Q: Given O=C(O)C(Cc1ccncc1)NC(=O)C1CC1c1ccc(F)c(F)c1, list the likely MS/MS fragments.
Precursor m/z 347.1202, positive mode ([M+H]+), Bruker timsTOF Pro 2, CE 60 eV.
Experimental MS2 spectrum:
(77.039 3)
(78.035 2)
(80.050 3)
(93.058 7)
(94.066 4) <C6H8N+>
(104.050 100)
(106.066 6)
(122.061 6)
(150.056 56) <C8H8NO2+>
Ion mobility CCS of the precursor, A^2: 189.6
